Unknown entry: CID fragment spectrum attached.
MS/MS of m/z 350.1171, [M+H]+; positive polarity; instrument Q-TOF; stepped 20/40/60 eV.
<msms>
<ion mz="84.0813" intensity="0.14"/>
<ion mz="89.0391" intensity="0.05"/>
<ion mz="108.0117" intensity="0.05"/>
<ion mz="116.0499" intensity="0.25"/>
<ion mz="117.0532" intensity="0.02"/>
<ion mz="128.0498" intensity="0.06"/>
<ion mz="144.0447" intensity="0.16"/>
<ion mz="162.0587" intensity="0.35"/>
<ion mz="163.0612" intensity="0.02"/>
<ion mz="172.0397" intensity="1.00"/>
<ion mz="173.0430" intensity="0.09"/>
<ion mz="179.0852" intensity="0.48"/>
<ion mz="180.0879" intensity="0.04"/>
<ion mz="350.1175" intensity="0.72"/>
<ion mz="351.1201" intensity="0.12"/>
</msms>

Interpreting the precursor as [M+H]+ gives M = 350.1171 - 1.0073, i.e. 349.1098 Da.
Tolerance 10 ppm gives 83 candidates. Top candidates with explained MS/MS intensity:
C14H13F2N7O2 -0.2 ppm, 96%
C16H19N3O4S +0.6 ppm, 96%
C15H17FN5O2P -1.6 ppm, 93%
C16H17ClFN5O -2.1 ppm, 92%
C17H12FN7O +3.1 ppm, 96%
Explained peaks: C16H19N3O4S ties C14H13F2N7O2. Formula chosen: C16H19N3O4S (+0.6 ppm, RDBE 9).
Assign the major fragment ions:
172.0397 C10H6NO2+, loss of C6H14N2O2S
162.0587 C6H12NO2S+, loss of C10H8N2O2
144.0447 C9H6NO+, loss of C7H14N2O3S
128.0498 C9H6N+, loss of C7H14N2O4S
116.0499 C8H6N+, loss of C8H14N2O4S
108.0117 C2H6NO2S+, loss of C14H14N2O2
84.0813 C5H10N+, loss of C11H10N2O4S
Observed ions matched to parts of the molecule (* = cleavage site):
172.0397 *C(=O)c1c[nH]c2ccccc2c1=O
162.0587 *CC1CCCN1S(C)(=O)=O
144.0447 *c1c[nH]c2ccccc2c1=O
108.0117 *CN(*)S(C)(=O)=O
Taken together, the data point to N-{[(2R)-1-methanesulfonylpyrrolidin-2-yl]methyl}-4-oxo-1,4-dihydroquinoline-3-carboxamide (C16H19N3O4S; c1cccc2c(=O)c(C(=O)NCC3CCCN3S(C)(=O)=O)c[nH]c12).
